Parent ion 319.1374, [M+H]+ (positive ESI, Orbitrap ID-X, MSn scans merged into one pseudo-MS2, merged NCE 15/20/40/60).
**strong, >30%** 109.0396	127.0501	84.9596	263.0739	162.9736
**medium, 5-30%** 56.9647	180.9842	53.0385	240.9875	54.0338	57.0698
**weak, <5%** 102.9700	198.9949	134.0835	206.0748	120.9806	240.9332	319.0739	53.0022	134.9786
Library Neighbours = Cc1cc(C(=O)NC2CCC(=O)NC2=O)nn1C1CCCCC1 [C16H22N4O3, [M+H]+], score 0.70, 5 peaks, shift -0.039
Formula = C16H16F2N4O
Fragments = 263.0739 C12H9F2N4O+, 57.0698 C4H9+
Diagnostic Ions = 57.0698 = butyl cation
Groups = benzene ring; pyrazole; aryl fluoride
Smiles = Cc1cc(-c2nc(-c3ccc(F)c(F)c3)no2)nn1C(C)(C)C
